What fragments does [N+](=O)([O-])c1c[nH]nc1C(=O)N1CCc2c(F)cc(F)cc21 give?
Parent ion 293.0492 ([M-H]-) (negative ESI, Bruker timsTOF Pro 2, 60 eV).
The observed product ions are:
85.0048=3
87.0241=3 "C7H3-"
94.0057=2
107.0307=6 "C7H4F-"
112.0178=4 "C8H2N-"
127.0356=7 "C7H5F2-"
132.0251=14 "C8H3FN-"
152.0317=100 "C8H4F2N-"
154.0464=8 "C8H6F2N-"
218.0533=4 "C11H6F2N3-"
CCS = 158.2
